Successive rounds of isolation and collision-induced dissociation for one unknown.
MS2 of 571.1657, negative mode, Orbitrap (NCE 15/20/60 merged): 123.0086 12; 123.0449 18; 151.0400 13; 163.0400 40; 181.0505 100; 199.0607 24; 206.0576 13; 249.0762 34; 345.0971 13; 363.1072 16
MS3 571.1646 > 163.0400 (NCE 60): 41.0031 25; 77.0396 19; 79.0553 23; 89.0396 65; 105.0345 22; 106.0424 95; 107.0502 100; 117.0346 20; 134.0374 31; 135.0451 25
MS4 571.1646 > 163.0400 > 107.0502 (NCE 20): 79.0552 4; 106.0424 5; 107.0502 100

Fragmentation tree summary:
C25H31O15- -(C16H24O12)-> C9H7O3- -(C2O2)-> C7H7O-
Question: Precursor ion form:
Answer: [M+HCOO]-
Question: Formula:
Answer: C24H30O13
Question: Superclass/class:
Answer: Hydrolyzable tannins
Question: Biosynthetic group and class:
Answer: Terpenoids > Monoterpenoids > Iridoids monoterpenoids
Question: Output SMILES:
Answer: COc1ccc(C(=O)OC2C3C=COC(OC4OC(CO)C(O)C(O)C4O)C3C3(CO)OC23)cc1OC
Question: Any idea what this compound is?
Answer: 6-O-Veratroylcatalpol
Question: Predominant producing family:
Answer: Plantaginaceae
